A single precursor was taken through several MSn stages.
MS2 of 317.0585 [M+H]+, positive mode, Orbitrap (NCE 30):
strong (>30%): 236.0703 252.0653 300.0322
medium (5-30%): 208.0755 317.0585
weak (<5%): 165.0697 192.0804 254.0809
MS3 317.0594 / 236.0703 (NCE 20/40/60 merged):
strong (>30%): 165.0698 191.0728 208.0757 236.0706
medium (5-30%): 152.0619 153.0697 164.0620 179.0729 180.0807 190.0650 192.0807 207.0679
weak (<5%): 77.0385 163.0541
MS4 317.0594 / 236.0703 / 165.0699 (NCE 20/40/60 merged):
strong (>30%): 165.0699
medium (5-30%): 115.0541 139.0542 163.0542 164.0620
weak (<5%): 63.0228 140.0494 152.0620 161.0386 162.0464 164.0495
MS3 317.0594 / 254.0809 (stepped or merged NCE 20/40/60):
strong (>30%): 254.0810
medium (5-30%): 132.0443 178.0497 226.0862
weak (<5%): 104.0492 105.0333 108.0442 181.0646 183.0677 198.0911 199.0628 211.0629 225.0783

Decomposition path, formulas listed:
C15H13N2O4S+, minus H3NO2S gives C15H10NO2+
MolecularFormula: C15H12N2O4S. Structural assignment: NS(=O)(=O)c1ccc(Nc2cc(=O)oc3ccccc23)cc1. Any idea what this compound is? 4-[(2-oxochromen-4-yl)amino]benzenesulfonamide.
